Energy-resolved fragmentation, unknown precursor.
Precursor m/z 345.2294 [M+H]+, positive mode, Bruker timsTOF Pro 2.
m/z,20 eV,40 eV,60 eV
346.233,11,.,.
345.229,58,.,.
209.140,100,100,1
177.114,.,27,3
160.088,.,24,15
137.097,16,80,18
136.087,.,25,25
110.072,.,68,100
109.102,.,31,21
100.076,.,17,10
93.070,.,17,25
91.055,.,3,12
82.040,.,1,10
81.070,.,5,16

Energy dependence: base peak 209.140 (C10H17N4O+) at low CE -> 110.072 (C5H8N3+) at high CE.
- Identify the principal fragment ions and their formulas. 209.140 C10H17N4O+; 177.114 C9H13N4+; 160.088 C9H10N3+; 137.097 C9H13O+; 136.087 C7H10N3+; 110.072 C5H8N3+; 109.102 C8H13+; 100.076 C5H10NO+
- Candidate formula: C19H28N4O2
- Give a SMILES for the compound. COC1CC(c2nc(C3CC3)n[nH]2)N(C(=O)C=C2CCC(C)CC2)C1
